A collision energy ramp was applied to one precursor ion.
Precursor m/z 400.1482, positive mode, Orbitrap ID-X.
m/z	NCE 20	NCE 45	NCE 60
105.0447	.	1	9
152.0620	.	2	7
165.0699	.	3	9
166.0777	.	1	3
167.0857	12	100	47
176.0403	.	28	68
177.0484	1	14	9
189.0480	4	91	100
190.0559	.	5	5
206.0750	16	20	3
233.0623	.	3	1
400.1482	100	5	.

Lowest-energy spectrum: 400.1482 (C24H22N3OS+) on top. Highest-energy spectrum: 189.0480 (C10H9N2S+) on top.
1. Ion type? [M+H]+
2. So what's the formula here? C24H21N3OS
3. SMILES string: O=C(NCCc1csc(-c2ccncc2)n1)C(c1ccccc1)c1ccccc1
